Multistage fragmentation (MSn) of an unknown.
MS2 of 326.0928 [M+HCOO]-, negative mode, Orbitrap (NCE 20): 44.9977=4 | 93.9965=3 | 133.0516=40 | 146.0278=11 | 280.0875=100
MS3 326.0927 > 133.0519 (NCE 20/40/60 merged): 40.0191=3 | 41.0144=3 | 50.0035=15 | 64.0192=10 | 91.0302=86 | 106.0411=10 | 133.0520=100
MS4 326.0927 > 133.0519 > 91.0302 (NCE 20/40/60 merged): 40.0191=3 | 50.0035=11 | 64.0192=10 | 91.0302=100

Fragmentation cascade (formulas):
C12H16N5O4S- -(C6H11NO4S)-> C6H5N4- -(CH2N2)-> C5H3N2-
{"formula": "C11H15N5O2S", "smiles": "CS(=O)(=O)NC1CC(Nc2ncnc3[nH]ccc23)C1"}
